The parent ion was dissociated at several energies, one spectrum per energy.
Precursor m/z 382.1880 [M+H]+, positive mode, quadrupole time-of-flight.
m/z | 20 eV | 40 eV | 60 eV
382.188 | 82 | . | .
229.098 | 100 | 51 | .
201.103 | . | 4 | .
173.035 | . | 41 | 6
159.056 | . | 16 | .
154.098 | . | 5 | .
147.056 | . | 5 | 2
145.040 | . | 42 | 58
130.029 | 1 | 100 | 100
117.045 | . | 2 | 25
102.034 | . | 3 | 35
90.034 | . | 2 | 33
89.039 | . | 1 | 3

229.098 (C13H13N2O2+) rules the low-energy spectrum, and 130.029 (C8H4NO+) rules the high-energy one.
{"fragments": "229.098 C13H13N2O2+; 173.035 C9H5N2O2+; 159.056 C9H7N2O+; 145.040 C8H5N2O+; 130.029 C8H4NO+; 117.045 C7H5N2+", "formula": "C20H23N5O3", "smiles": "Cc1noc(C2CCN(C(=O)c3nn(CC(C)C)c(=O)c4ccccc34)C2)n1"}
